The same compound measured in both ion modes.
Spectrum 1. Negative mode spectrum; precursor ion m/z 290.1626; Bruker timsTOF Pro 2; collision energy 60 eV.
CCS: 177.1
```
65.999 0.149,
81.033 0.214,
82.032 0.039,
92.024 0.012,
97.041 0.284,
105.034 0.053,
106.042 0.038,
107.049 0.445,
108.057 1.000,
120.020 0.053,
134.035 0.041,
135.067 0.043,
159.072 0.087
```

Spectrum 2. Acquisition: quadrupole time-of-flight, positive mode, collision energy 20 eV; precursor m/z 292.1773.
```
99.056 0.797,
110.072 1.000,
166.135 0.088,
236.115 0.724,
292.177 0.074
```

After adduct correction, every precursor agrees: 291.1699 from 290.1626 as [M-H]-; 291.1700 from 292.1773 as [M+H]+.
FORMULA	C14H21N5O2
FRAGMENTS	from the [M+H]+ precursor, 236.115 C10H14N5O2+, 166.135 C9H16N3+, 110.072 C5H8N3+, 99.056 C4H7N2O+
SMILES	Cc1cc(NC(=O)C(C)Nc2cnn(C(C)(C)C)c2)on1
NAME	2-[(1-tert-butyl-1H-pyrazol-4-yl)amino]-N-(3-methyl-1,2-oxazol-5-yl)propanamide
